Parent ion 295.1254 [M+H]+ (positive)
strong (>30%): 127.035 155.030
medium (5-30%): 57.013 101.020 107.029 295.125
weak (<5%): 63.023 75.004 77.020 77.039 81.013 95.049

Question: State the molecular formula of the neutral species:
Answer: C15H16F2N2O2
Question: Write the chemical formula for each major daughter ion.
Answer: 155.030 C8H5F2O+, 127.035 C7H5F2+, 107.029 C7H4F+, 95.049 C6H7O+
Question: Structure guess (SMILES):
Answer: Cc1cc(F)c(C(=O)N2CCN3C(=O)CCC3C2)cc1F
Question: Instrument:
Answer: Orbitrap ID-X, MSn scans merged into one pseudo-MS2
Question: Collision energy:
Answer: NCE 20/30/40/60 merged
